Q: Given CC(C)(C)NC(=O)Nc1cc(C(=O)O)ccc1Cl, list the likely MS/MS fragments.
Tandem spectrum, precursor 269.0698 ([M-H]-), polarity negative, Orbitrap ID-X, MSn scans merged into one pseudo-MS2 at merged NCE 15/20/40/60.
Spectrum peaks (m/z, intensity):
50.0034	129
90.0348	999 C6H4N-
126.0114	866 C6H5ClN-
170.0008	837 C7H5ClNO2-
269.0690	132 C12H14ClN2O3-
